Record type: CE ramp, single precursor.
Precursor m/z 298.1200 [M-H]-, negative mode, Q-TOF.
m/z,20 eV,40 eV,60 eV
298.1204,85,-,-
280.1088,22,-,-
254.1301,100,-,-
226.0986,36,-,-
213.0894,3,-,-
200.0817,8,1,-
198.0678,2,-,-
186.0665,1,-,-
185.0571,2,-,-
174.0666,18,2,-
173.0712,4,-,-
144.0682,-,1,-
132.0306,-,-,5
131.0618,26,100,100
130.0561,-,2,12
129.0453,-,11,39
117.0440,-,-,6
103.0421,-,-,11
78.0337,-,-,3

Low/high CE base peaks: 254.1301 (C15H16N3O-) / 131.0618 (C8H7N2-).
Q: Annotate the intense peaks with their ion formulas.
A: 280.1088 C16H14N3O2-, 254.1301 C15H16N3O-, 226.0986 C13H12N3O-, 174.0666 C9H8N3O-, 131.0618 C8H7N2-, 129.0453 C8H5N2-
Q: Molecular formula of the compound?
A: C16H17N3O3
Q: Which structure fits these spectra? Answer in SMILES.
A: Cc1cn2cc(C(=O)NC3CC3C3CC3C(=O)O)ccc2n1
Q: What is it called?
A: (1RS,1'RS&,2RS,2'RS&)-2'-{2-methylimidazo[1,2-a]pyridine-6-amido}-[1,1'-bi(cyclopropane)]-2-carboxylic acid
